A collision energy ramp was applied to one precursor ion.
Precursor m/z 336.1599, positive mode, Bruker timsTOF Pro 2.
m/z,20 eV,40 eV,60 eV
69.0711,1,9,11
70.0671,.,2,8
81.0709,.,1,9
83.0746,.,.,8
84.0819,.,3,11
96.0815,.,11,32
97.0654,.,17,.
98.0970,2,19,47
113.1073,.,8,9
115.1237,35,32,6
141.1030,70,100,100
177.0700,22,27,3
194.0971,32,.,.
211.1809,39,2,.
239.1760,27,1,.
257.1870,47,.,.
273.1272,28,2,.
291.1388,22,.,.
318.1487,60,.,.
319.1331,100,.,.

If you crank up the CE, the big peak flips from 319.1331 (C13H23N2O5S+) to 141.1030 (C7H13N2O+).
adduct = [M+H]+
fragments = 319.1331 C13H23N2O5S+, 318.1487 C13H24N3O4S+, 291.1388 C12H23N2O4S+, 273.1272 C12H21N2O3S+, 257.1870 C13H25N2O3+, 239.1760 C13H23N2O2+, 211.1809 C12H23N2O+, 194.0971 C6H16N3O2S+
formula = C13H25N3O5S
smiles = O=C(O)C(CC)(CC)C(=O)N1CCCC(CNS(N)(=O)=O)C1
